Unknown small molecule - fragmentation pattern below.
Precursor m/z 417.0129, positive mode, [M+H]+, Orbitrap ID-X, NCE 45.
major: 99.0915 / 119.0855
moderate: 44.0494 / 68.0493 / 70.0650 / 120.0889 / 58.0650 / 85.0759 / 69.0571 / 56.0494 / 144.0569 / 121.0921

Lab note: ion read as [M+H]+, so M = 417.0129 - 1.0073 = 416.0056 Da.
Allowing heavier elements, C15H17IN2O2S fits at +0.2 ppm (RDBE 8).
Fragment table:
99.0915 C5H11N2+, loss of C10H7IO2S
85.0759 C4H9N2+, loss of C11H9IO2S
70.0650 C4H8N+, loss of C11H10INO2S
69.0571 C4H7N+, loss of C11H11INO2S
68.0493 C4H6N+, loss of C11H12INO2S
58.0650 C3H8N+, loss of C12H10INO2S
44.0494 C2H6N+, loss of C13H12INO2S
Hit: ML-7, C15H17IN2O2S, O=S(=O)(c1cccc2c(I)cccc12)N1CCCNCC1
Some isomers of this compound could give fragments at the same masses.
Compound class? Benzenoids > Naphthalenes > Naphthalene sulfonic acids and derivatives
